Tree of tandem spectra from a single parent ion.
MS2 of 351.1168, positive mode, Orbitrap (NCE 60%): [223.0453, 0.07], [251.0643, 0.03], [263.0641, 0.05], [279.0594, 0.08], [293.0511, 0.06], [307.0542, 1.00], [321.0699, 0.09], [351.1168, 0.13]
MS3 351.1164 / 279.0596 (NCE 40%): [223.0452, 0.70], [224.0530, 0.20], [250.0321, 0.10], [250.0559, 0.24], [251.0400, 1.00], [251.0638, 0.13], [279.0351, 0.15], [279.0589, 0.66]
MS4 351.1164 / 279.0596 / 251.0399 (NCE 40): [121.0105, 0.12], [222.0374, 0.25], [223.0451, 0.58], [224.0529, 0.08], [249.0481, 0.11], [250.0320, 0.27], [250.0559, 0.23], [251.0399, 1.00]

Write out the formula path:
C20H19N2O2S+, minus C4H8O gives C16H11N2OS+, minus CH2N gives C15H9NOS+
Q: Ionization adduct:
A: [M+H]+
Q: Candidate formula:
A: C20H18N2O2S
Q: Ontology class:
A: Phenylpropanoids and polyketides / Coumarins and derivatives
Q: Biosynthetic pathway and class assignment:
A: Shikimates and Phenylpropanoids > Coumarins
Q: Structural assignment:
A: o1c(=O)c(-c2nc3ccccc3s2)cc2ccc(N(CC)CC)cc12
Q: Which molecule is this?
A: Coumarin 6
Q: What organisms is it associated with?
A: Ferula fukanensis
